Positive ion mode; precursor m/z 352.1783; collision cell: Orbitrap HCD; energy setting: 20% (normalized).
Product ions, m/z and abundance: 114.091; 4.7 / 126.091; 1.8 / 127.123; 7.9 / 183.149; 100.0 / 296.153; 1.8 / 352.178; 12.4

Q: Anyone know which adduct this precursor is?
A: [M+H]+
Q: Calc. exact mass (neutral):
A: 351.1714
Q: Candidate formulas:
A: C8H24ClF2N9O2 (+0.2 ppm), C18H26ClN3O2 (-0.9 ppm), C16H22FN5O3 (+1.0 ppm), C11H26ClN9S (-2.9 ppm), C14H27FN3O4P (-3.7 ppm); 20 CHNOPSFCl formulas within 5 ppm
Q: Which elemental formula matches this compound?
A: C18H26ClN3O2
Q: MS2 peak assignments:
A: 183.149 C10H19N2O+, 127.123 C7H15N2+, 114.091 C6H12NO+
Q: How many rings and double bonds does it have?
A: 7
Q: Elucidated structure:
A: CCC(=O)N1CCCN(C(C)C(=O)Nc2cccc(Cl)c2C)CC1
